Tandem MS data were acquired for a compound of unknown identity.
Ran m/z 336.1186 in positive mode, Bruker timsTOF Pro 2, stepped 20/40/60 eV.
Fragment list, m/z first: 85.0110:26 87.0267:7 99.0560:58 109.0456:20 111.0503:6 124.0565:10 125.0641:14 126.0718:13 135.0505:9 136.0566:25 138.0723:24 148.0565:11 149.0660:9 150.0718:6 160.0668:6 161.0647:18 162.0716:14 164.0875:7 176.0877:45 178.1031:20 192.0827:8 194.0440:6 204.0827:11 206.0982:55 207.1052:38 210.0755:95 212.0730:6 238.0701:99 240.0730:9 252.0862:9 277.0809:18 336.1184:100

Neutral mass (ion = [M+H]+): 336.1186 - 1.0073 = 335.1113 Da.
69 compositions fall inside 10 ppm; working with C16H18FN3O2S (+2.8 ppm; RDBE 9).
Fragment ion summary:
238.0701 C12H13FNOS+, loss of C4H6N2O
210.0755 C11H13FNS+, loss of C5H6N2O2
207.1052 C12H14FNO+, loss of C4H5N2OS
206.0982 C12H13FNO+, loss of C4H6N2OS
176.0877 C11H11FN+, loss of C5H8N2O2S
99.0560 C4H7N2O+, loss of C12H12FNOS
85.0110 C4H5S+, loss of C12H14FN3O2
Putative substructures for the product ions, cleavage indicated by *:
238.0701 *SC1CCCN(c2ccc(F)cc2C)C1=O
207.1052 *C1CCCN(c2ccc(F)cc2C)C1=O
206.0982 *C1CCCN(c2ccc(F)cc2C)C1=O
99.0560 *Cc1noc(C)n1
Confirmed: Cc1nc(CSC2CCCN(c3ccc(F)cc3C)C2=O)no1 (C16H18FN3O2S).
